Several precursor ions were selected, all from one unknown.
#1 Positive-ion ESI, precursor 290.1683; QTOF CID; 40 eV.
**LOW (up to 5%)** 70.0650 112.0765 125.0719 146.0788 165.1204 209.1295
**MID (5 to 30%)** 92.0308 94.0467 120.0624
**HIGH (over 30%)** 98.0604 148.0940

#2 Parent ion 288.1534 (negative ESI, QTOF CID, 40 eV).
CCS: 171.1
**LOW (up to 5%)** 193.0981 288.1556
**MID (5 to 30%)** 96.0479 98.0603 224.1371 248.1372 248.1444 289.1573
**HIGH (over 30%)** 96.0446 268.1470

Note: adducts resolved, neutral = 289.1610 from 290.1683 as [M+H]+; 289.1607 from 288.1534 as [M-H]-.
1. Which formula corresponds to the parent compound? C13H21F2N3O2
2. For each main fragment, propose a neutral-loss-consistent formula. from the [M-H]- precursor, 268.1470 C13H19FN3O2-; 193.0981 C10H13N2O2-; 98.0603 C5H8NO-; 96.0446 C5H6NO-
3. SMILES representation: C1(NC(=O)C2CCCC(=O)N2)CCN(CC(F)F)CC1
